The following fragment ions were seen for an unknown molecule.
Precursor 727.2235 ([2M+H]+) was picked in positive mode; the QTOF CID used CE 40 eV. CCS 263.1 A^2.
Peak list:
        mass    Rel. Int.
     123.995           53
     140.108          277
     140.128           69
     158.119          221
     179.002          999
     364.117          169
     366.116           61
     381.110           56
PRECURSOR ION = C32H37Cl2N10O6+
FORMULA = C16H18ClN5O3
GROUPS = carboxylic acid, amide, benzene ring, piperidine, aryl chloride
SMILES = n1ncn(-c2ccc(C(=O)N3CCCCC3CCC(=O)O)c(Cl)c2)n1
NAME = 3-{1-[2-chloro-4-(1H-1,2,3,4-tetrazol-1-yl)benzoyl]piperidin-2-yl}propanoic acid
